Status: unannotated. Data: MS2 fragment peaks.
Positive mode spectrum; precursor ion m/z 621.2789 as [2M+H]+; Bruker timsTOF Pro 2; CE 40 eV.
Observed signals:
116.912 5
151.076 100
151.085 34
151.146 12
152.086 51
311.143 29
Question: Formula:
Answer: C15H22N2O3S
Question: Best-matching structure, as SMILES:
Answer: CCN(Cc1ccc(OC)c(OC)c1)C(=O)C1CSCN1
Question: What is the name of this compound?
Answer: (4S)-N-[(3,4-dimethoxyphenyl)methyl]-N-ethyl-1,3-thiazolidine-4-carboxamide
